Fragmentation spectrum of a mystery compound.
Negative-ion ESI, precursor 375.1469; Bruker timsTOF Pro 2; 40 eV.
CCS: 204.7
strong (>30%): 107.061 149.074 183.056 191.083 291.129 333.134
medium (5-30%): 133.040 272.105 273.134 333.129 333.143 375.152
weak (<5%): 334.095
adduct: [M-H]-
neutral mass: 376.1535
precursor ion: C21H19N4O3-
fragments: 291.129 C17H15N4O-, 149.074 C8H9N2O-
formula: C21H20N4O3
rdbe: 14
groups: amide; benzene ring; pyridine
smiles: CC(=O)Nc1cc(NC(C)=O)cc(C(=O)NCc2nccc3ccccc23)c1
